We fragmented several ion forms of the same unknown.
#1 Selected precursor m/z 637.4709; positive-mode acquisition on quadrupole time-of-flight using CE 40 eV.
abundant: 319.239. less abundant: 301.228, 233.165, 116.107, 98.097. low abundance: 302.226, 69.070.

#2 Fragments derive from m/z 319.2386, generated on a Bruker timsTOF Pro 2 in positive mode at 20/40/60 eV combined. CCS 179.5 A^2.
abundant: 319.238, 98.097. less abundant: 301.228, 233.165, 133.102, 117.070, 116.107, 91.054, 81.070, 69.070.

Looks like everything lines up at 318.2318 from 637.4709 as [2M+H]+; 318.2313 from 319.2386 as [M+H]+ neutral.
FORMULA: C19H30N2O2
FRAGMENTS: from the [M+H]+ precursor, 301.228 C19H29N2O+; 233.165 C14H21N2O+; 116.107 C6H14NO+; 98.097 C6H12N+; 69.070 C5H9+
NAME: 3-(2-hydroxypropan-2-yl)-N-{3-[4-(propan-2-yl)phenyl]propyl}azetidine-1-carboxamide
SMILES: CC(C)c1ccc(CCCNC(=O)N2CC(C(C)(C)O)C2)cc1
